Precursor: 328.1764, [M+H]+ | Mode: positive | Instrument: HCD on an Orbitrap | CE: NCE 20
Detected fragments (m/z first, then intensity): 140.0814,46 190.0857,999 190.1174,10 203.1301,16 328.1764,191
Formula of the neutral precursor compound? C17H21N5O2. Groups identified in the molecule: amide; aniline nitrogen; benzene ring; morpholine. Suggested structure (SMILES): O=C(c1ccc(N2CCOCC2)cc1)N1CC(Cn2ccnn2)C1.
